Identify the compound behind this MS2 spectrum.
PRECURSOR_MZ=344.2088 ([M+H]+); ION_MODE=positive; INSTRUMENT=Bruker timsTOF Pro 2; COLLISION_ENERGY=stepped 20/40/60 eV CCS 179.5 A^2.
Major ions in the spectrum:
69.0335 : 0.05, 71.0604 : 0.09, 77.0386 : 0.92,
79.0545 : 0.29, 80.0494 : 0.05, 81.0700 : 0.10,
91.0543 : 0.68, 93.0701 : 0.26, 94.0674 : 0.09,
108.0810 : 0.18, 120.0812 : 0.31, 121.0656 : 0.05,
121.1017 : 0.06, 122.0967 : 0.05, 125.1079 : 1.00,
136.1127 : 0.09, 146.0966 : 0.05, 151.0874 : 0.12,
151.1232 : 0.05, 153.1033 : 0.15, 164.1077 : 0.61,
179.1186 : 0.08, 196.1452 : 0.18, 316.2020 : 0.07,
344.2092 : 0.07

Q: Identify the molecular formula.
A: C18H25N5O2
Q: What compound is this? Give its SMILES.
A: C#CCCC1(CCC(=O)NC(C)c2nc(C3CCCCC3)no2)N=N1
